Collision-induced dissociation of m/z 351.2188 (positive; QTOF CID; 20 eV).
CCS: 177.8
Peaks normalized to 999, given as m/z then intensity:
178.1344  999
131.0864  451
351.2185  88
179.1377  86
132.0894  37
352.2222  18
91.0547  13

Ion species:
[M+H]+
Formula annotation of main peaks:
178.1344 C10H16N3+; 131.0864 C10H11+
Which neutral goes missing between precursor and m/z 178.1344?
C11H11NO
What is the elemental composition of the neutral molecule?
C21H26N4O
Putative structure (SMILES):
O=C(NC(c1ccccc1)C1CC1)N1CCN(Cc2ccccn2)CC1
Which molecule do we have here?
N-[cyclopropyl(phenyl)methyl]-4-[(pyridin-2-yl)methyl]piperazine-1-carboxamide
